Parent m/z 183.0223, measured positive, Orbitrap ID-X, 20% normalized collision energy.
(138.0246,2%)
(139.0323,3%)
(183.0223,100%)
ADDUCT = [M+H]+
FORMULA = C7H6N2O2S
SMILES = O=C(O)Cc1csc2nccn12
